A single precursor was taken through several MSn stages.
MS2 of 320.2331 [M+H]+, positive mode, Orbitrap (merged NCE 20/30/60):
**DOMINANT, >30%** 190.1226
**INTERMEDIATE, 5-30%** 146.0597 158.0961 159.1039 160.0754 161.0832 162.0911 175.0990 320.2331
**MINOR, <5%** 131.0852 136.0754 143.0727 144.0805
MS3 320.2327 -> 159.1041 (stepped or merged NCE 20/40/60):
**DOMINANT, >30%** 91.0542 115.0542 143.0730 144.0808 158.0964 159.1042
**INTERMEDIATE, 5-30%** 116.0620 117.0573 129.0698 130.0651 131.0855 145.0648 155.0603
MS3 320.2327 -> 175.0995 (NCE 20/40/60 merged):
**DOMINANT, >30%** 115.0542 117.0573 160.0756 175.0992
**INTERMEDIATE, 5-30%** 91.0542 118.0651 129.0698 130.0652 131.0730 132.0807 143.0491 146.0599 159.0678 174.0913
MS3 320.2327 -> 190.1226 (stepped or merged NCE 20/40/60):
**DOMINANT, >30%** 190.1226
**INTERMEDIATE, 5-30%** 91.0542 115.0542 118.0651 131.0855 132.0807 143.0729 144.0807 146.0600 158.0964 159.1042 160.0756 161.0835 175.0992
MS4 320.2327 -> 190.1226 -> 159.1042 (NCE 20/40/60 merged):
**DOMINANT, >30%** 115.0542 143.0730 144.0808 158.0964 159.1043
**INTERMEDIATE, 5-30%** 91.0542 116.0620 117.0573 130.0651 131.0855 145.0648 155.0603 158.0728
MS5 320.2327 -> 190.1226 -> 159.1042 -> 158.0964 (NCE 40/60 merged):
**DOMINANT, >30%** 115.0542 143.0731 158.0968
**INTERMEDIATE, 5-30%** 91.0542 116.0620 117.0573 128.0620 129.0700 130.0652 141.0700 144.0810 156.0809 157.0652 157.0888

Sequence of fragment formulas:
C18H30N3O2+ -(C7H17N2O2)-> C11H13N+
C18H30N3O2+ -(C7H17N2O)-> C11H13NO+
C18H30N3O2+ -(C6H14N2O)-> C12H16NO+ -(CH3O)-> C11H13N+ -(H)-> C11H12N+
Formula	C18H29N3O2
Smiles	COc1c(N)ccc2c1CCCC(N1CCN(CCO)CC1)C2
